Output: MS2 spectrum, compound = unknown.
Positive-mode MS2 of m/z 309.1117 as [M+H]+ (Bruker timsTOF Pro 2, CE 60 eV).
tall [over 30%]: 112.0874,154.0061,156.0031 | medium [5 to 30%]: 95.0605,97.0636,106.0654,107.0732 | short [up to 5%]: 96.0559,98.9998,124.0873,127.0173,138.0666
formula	C14H17ClN4O2
smiles	COc1c(Cl)cccc1NCC(=O)Nc1cc(C)nn1C
